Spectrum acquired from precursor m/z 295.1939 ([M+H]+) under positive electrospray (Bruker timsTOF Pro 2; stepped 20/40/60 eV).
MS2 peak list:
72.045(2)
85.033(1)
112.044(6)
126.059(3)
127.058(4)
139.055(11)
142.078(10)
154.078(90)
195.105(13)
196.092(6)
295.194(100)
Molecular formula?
C15H23FN4O
Peak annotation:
195.105 C9H12FN4+, 154.078 C7H9FN3+, 142.078 C6H9FN3+, 112.044 C5H5FN2+
Which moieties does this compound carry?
amide; pyrimidine; aryl fluoride
Please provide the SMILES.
CCc1ncnc(NCCC(=O)NC2CCCCC2)c1F
